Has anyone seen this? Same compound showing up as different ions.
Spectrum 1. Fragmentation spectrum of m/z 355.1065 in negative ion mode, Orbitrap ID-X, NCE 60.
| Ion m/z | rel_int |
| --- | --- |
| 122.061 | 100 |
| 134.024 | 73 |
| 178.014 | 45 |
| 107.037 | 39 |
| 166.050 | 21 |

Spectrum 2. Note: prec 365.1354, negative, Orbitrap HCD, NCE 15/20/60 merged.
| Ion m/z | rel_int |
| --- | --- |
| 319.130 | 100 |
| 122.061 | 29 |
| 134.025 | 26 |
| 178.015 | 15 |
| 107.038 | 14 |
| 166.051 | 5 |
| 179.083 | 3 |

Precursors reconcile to 320.1371 from 355.1065 as [M+Cl]-, 320.1372 from 365.1354 as [M+HCOO]-.
Question: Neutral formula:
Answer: C16H20N2O5
Question: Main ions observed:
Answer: from the [M+HCOO]- precursor, 319.130 C16H19N2O5-; 178.015 C8H4NO4-; 134.025 C7H4NO2-; 122.061 C7H8NO-; 107.038 C6H5NO-
Question: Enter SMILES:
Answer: COc1cc(NC(=O)CN2CCCCCC2=O)ccc1C(=O)O
